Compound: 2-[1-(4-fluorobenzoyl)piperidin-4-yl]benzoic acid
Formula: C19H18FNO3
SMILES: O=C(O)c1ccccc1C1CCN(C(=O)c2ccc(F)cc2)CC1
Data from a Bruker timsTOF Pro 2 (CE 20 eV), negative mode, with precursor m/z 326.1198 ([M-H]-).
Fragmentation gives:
95.030, 9; 150.072, 6; 158.097, 6; 164.052, 6; 186.092, 19; 280.115, 38; 282.131, 98; 326.120, 100
CCS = 182.1
